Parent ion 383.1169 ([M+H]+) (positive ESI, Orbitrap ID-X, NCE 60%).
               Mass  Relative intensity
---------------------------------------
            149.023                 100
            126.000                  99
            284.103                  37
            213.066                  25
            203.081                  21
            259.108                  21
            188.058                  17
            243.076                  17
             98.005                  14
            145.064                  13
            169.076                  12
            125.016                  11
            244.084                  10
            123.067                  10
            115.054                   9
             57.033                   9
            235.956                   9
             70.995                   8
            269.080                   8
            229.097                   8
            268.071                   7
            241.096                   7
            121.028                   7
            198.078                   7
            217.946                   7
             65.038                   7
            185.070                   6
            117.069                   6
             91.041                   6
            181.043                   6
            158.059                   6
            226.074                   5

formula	C19H18N4O3S
groups	amide; methoxy; benzene ring; thiazole
smiles	O=c1ccc(-c2ccccc2OC)nn1C1CN(C(=O)c2scnc2C)C1
